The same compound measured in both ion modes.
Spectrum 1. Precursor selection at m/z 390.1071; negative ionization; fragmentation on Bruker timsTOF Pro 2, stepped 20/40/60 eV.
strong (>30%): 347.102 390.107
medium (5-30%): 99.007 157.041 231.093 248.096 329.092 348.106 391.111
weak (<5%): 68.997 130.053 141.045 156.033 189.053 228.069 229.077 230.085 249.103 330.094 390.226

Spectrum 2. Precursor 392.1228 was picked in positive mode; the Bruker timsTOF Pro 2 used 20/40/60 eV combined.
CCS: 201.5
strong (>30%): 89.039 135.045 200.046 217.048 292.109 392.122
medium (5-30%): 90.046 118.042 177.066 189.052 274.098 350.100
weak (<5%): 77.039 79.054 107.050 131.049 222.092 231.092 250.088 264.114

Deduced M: 391.1144 from 390.1071 as [M-H]-; 391.1155 from 392.1228 as [M+H]+.
1. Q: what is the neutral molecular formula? C19H16F3N3O3
2. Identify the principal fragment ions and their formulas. from the [M+H]+ precursor, 292.109 C17H14N3O2+, 217.048 C10H8F3O2+, 189.052 C9H8F3O+, 89.039 C7H5+
3. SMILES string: Cc1cc(-c2nnco2)ccc1NC(=O)c1ccc(COCC(F)(F)F)cc1
